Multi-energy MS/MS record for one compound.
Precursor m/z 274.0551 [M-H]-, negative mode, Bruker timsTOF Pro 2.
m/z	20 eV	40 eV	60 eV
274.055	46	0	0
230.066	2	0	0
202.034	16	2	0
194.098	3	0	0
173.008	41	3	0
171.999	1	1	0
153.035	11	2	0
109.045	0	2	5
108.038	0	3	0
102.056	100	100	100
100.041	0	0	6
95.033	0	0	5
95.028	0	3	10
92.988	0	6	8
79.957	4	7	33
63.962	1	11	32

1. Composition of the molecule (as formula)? C11H14FNO4S
2. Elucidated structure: CC(C(=O)O)N(C)S(=O)(=O)Cc1ccc(F)cc1
